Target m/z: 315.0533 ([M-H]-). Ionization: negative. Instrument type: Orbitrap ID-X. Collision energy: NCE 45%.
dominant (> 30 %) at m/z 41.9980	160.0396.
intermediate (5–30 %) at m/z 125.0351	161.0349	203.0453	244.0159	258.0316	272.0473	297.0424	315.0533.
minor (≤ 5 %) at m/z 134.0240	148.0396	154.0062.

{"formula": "C16H13ClN2O3", "smiles": "O=C(Nc1ccc2c(c1)C(=O)NCCO2)c1cccc(Cl)c1"}
